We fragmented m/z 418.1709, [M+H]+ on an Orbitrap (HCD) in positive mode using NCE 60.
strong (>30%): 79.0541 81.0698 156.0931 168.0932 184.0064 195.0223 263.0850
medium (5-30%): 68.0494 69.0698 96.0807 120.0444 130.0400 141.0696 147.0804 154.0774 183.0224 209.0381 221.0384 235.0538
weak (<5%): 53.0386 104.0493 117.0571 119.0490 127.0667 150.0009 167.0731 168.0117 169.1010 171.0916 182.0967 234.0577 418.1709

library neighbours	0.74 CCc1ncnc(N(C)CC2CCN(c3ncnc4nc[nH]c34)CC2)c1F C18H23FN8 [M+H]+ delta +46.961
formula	C20H24FN5O2S
smiles	CCc1ncnc(N(C)CC2CCN(C3=NS(=O)(=O)c4ccccc43)CC2)c1F
